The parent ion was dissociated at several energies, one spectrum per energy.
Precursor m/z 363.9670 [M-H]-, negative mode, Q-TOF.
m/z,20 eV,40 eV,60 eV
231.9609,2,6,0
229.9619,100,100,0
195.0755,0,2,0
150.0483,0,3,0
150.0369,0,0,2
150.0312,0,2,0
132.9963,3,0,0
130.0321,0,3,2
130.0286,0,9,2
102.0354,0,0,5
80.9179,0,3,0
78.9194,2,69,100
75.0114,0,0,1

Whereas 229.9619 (C8H6BrFNO-) is the most intense fragment under gentle conditions, 78.9194 (Br-) prevails under harsh ones.
Q: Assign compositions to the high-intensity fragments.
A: 229.9619 C8H6BrFNO-, 78.9194 Br-
Q: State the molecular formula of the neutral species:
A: C12H13BrFNO4S
Q: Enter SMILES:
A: CC(C(=O)N1CCOc2cc(F)c(Br)cc21)S(C)(=O)=O
Q: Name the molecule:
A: 1-(6-bromo-7-fluoro-3,4-dihydro-2H-1,4-benzoxazin-4-yl)-2-methanesulfonylpropan-1-one
